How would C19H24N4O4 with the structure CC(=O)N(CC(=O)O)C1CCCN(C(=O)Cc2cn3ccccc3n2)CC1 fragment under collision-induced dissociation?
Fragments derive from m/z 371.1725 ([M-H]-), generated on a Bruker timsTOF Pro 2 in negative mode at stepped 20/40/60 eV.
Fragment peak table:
# below 5%
72.0461 [C3H6NO-] / 285.1730 [C16H21N4O-]
# 5-30%
131.0611 [C8H7N2-] / 157.0407 [C9H5N2O-] / 213.1247 [C10H17N2O3-] / 327.1841 [C18H23N4O2-]
# above 30% of base peak
171.1140 [C8H15N2O2-] / 329.1628 [C17H21N4O3-] / 371.1730 [C19H23N4O4-]
Collision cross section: 184.3
